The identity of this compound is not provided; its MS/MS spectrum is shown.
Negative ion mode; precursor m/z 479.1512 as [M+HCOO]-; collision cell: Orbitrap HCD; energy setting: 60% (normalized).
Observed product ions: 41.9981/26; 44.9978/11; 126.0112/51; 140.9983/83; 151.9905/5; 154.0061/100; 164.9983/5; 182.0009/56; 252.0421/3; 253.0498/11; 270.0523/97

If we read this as [M+HCOO]-, the neutral should be 479.1512 - 44.9982 = 434.1530 Da.
Accurate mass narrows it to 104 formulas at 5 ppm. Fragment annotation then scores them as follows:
C22H28ClN2O3P +0.9 ppm, 100%
C22H22N6O2S +1.2 ppm, 100%
C19H23FN6O3S -1.5 ppm, 100%
C21H24ClFN4O3 +2.1 ppm, 100%
C21H24ClFN4O3 and C22H22N6O2S tie on the fragments. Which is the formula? C21H24ClFN4O3 (+2.1 ppm, RDBE 11).
Explaining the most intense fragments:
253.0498 C10H10ClN4O2-, loss of C12H15FO3
151.9905 C7H3ClNO-, loss of C15H22FN3O4
41.9981 CNO-, loss of C21H25ClFN3O4; cyanate
Q: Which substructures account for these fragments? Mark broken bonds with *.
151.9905 *C(=O)Nc1cc(Cl)ccc1*
Everything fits CC1CN(Cc2ccc(F)cc2)CCN1C(=O)COc1ccc(Cl)cc1NC(N)=O, a C21H24ClFN4O3 molecule.
Remember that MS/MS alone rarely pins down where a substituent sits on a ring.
